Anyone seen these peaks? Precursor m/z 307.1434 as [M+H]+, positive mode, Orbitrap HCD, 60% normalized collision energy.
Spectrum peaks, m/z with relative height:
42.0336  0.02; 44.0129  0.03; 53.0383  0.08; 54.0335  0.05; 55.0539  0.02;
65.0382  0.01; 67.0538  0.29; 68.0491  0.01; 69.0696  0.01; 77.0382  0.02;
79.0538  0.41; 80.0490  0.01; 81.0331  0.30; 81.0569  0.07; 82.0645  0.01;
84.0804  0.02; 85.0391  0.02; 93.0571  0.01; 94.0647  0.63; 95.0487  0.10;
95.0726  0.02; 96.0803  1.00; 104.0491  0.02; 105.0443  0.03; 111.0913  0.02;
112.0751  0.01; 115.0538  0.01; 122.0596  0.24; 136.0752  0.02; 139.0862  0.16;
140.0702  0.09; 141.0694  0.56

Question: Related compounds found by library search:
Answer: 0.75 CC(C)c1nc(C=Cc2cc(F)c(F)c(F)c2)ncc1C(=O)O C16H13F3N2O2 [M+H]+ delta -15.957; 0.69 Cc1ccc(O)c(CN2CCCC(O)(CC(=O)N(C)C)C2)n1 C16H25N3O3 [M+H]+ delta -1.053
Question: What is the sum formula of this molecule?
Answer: C19H18N2O2
Question: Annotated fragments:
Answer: 141.0694 C11H9+; 139.0862 C7H11N2O+; 122.0596 C7H8NO+; 96.0803 C6H10N+; 94.0647 C6H8N+; 81.0569 C5H7N+; 54.0335 C3H4N+; 53.0383 C4H5+
Question: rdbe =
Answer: 12
Question: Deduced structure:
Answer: O=C(Cc1cccc2ccccc12)Nc1onc2c1CCCC2
